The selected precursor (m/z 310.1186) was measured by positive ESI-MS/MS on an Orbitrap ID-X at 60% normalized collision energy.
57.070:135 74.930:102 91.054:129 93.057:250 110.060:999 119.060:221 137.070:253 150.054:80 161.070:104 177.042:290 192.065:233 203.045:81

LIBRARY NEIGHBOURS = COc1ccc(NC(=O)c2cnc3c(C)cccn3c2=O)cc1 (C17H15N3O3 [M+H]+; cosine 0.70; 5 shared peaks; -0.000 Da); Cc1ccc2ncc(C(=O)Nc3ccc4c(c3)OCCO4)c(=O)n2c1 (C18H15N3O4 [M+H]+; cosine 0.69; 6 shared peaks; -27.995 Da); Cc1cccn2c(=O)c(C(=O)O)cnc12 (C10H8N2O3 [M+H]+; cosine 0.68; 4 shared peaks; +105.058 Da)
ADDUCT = [M+H]+
NEUTRAL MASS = 309.1113
FORMULA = C17H15N3O3
FRAGMENTS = 119.060 C7H7N2+, 110.060 C6H8NO+, 93.057 C6H7N+
GROUPS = amide; methoxy; benzene ring; pyridine; pyrimidine
SMILES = COc1ccccc1NC(=O)c1cnc2ccc(C)cn2c1=O
